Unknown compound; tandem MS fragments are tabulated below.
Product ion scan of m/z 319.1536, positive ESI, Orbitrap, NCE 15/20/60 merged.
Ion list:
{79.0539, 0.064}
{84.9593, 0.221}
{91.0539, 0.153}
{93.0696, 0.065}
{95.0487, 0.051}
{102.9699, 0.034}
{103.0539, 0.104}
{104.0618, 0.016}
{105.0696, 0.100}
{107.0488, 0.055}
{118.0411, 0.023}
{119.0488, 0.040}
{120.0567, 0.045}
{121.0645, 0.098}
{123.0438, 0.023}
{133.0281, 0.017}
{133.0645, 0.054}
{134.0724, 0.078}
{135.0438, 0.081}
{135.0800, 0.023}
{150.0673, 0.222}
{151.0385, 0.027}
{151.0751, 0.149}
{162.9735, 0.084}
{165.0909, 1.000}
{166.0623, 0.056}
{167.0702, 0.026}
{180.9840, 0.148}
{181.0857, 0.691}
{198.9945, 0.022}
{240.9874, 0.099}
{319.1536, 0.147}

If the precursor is [M+H]+, then M = 319.1536 - 1.0073 = 318.1463 Da.
Formula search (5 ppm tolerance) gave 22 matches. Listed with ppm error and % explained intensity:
C16H24F2O2S -0.6 ppm, 84%
C18H22O5 -1.3 ppm, 84%
C12H23N4O4P +2.0 ppm, 84%
C11H22N6O3S -3.4 ppm, 84%
C11H19FN6O4 +3.6 ppm, 84%
Coverage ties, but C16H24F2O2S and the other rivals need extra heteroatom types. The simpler C18H22O5 is right (-1.3 ppm; RDBE 8).
Fragment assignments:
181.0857 C10H13O3+, loss of C8H10O2
165.0909 C10H13O2+, loss of C8H10O3
151.0751 C9H11O2+, loss of C9H12O3
150.0673 C9H10O2+, loss of C9H13O3
135.0438 C8H7O2+, loss of C10H16O3
121.0645 C8H9O+, loss of C10H14O4; methoxybenzyl
105.0696 C8H9+, loss of C10H14O5
103.0539 C8H7+, loss of C10H16O5
91.0539 C7H7+, loss of C11H16O5; benzyl/tropylium
Here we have Chrysotoxine, C18H22O5, whose SMILES is COc1ccc(CCc2cc(OC)c(O)c(OC)c2)cc1OC.
Natural-product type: Shikimates and Phenylpropanoids; Stilbenoids; Monomeric stilbenes
